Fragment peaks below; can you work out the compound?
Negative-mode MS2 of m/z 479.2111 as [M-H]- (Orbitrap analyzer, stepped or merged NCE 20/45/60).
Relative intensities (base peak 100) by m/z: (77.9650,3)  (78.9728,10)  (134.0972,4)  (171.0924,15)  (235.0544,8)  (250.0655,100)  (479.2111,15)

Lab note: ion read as [M-H]-, so M = 479.2111 + 1.0073 = 480.2184 Da.
For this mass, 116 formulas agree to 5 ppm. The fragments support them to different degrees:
C20H33N8O2PS -0.2 ppm, 100%
C21H32F4N4O2S +0.3 ppm, 100%
C26H32N4O3S -2.4 ppm, 100%
Candidate C26H32N4O3S preferred (-2.4 ppm, RDBE 13); candidates such as C20H33N8O2PS achieve the same coverage only with more heteroatom kinds.
Assign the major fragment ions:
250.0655 C11H12N3O2S-, loss of C15H19NO
235.0544 C11H11N2O2S-, loss of C15H20N2O
134.0972 C9H12N-, loss of C17H19N3O3S
78.9728 HNO2S-, loss of C26H30N3O
These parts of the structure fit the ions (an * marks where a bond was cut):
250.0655 *N(*)S(=O)(=O)c1c(C)nn(-c2ccccc2)c1C
235.0544 *S(=O)(=O)c1c(C)nn(-c2ccccc2)c1C
134.0972 *Nc1c(C)cc(C)cc1C
The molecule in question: 1-[(3,5-DIMETHYL-1-PHENYL-1H-PYRAZOL-4-YL)SULFONYL]-N-(2,4,6-TRIMETHYLPHENYL)PIPERIDINE-4-CARBOXAMIDE (C26H32N4O3S), SMILES Cc1cc(C)c(NC(=O)C2CCN(S(=O)(=O)c3c(C)nn(-c4ccccc4)c3C)CC2)c(C)c1.
